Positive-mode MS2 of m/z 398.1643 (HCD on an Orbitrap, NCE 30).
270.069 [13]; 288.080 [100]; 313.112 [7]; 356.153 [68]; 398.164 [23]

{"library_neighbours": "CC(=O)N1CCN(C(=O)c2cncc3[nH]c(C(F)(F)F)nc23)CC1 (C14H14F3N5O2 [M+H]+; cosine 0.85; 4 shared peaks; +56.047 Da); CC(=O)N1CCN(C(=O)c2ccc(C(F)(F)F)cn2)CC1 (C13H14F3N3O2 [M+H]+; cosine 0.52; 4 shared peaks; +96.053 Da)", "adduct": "[M+H]+", "formula": "C20H23N5O2S", "fragments": "356.153 C18H22N5OS+; 313.112 C16H17N4OS+; 270.069 C14H12N3OS+", "rdbe": "12", "smiles": "O=C(c1cc(C(C)C)n(-c2nc3ccccc3s2)n1)N1CCN(C(C)=O)CC1"}
